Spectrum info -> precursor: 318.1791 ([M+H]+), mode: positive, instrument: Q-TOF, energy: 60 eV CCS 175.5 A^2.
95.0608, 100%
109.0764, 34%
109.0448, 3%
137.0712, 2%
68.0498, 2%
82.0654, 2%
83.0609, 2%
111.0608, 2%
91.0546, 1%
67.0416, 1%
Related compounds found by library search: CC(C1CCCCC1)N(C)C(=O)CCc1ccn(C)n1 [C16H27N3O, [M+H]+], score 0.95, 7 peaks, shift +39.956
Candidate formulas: C15H22F3N3O (+1.0 ppm), C10H20FN9O2 (-1.8 ppm), C8H25FN7O3P (-7.0 ppm); 22 CHNOPSFCl formulas within 10 ppm
Write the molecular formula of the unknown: C15H22F3N3O
Which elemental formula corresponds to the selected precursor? C15H23F3N3O+
Which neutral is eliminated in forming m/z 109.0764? C9H14F3NO
Which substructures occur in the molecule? amide, pyrazole, trifluoromethyl
Proposed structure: CN(C(=O)CCc1ccn(C)n1)C1CCC(C(F)(F)F)CC1
